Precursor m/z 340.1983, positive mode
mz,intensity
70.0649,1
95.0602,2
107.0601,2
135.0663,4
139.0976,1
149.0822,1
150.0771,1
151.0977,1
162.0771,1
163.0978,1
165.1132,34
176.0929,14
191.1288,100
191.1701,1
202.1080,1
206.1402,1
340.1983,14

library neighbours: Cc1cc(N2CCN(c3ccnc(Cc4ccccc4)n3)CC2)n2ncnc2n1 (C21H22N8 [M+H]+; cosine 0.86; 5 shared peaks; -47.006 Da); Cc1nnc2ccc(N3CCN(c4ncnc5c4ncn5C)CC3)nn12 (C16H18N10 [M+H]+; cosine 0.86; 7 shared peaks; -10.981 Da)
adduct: [M+H]+
formula: C16H21N9
fragments: 191.1288 C10H15N4+; 176.0929 C8H10N5+; 165.1132 C8H13N4+; 135.0663 C6H7N4+
smiles: Cc1nnc2ccc(N3CCN(c4cc(N(C)C)ncn4)CC3)nn12
instrument: Orbitrap ID-X
collision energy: NCE 45%
